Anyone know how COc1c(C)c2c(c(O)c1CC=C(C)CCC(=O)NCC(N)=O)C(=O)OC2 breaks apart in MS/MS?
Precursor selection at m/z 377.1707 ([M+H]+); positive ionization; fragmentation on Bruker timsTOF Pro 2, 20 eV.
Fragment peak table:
# ABUNDANT, above 30% of base peak
303.123, 332.150
# LESS ABUNDANT, 5-30%
207.066, 275.129, 360.145
# LOW ABUNDANCE, below 5%
112.077, 285.113, 321.135
